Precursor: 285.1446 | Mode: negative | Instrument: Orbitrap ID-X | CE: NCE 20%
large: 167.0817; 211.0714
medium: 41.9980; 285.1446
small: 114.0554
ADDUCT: [M-H]-
NEUTRAL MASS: 286.1529
FORMULA: C13H22N2O5
FRAGMENTS: 211.0714 C9H11N2O4-; 167.0817 C8H11N2O2-; 41.9980 CNO-
DIAGNOSTIC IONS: 41.9980 = cyanate
SMILES: CC(NC(=O)OC(C)(C)C)C(=O)N1CCCC1C(=O)O
NAME: Boc-ala-pro-oh
